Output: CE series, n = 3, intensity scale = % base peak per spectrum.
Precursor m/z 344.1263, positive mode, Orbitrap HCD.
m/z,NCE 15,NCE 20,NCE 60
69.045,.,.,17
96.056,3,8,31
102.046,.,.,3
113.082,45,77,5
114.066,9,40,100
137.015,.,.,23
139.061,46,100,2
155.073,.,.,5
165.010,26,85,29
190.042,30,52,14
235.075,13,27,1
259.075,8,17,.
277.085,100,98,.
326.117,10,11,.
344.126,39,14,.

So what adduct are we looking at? [M+H]+. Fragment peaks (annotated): 326.117 C17H17ClN5+, 277.085 C13H14ClN4O+, 259.075 C13H12ClN4+, 235.075 C11H12ClN4+, 190.042 C11H9ClN+, 165.010 C9H6ClO+, 139.061 C5H7N4O+, 137.015 C8H6Cl+. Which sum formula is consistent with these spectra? C17H18ClN5O. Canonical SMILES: Cn1cnc(CNC(=O)CC(c2ccc(Cl)cc2)n2cccc2)n1.
